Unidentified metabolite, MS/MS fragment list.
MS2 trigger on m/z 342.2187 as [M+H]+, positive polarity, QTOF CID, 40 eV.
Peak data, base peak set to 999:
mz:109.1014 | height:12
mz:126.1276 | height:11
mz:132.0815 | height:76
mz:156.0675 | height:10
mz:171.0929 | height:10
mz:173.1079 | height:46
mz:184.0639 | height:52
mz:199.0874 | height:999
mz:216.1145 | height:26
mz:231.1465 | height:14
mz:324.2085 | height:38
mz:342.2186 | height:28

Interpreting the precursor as [M+H]+ gives M = 342.2187 - 1.0073, i.e. 341.2114 Da.
Note: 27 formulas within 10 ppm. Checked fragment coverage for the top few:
C11H29FN7O2P +2.9 ppm, 84%
C20H27N3O2 +3.2 ppm, 97%
C10H25F2N9O2 +4.4 ppm, 85%
C15H28ClN7 +5.7 ppm, 90%
m/z 324.2085 is explained by C20H27N3O2 as C20H26N3O+; no subformula of C15H28ClN7 matches it.
Top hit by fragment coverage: C20H27N3O2 [+3.2 ppm, RDBE 9]
Working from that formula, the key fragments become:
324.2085 C20H26N3O+, loss of water (H2O)
199.0874 C12H11N2O+, loss of C8H17NO
184.0639 C11H8N2O+, loss of C9H20NO
173.1079 C11H13N2+, loss of C9H15NO2
132.0815 C9H10N+, loss of C11H18N2O2
Substructure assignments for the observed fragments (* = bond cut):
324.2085 *C1(CNC(=O)c2cnn(-c3ccccc3)c2CC)CCCCCC1
199.0874 *C(=O)c1cnn(-c2ccccc2)c1CC
184.0639 *Cc1c(C(*)=O)cnn1-c1ccccc1
173.1079 *c1cnn(-c2ccccc2)c1CC
This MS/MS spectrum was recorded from CCc1c(C(=O)NCC2(O)CCCCCC2)cnn1-c1ccccc1, which has the formula C20H27N3O2.
